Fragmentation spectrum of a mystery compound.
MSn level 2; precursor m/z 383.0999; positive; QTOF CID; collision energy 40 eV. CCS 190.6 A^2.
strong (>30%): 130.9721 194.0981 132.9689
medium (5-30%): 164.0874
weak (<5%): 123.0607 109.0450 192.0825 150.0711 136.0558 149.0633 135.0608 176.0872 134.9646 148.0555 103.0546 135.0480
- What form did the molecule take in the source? [M+H]+
- Formula: C18H20ClFN2O2S
- What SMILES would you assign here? CN(Cc1ccc(Cl)s1)C(=O)CN1CCOC(c2ccccc2F)C1
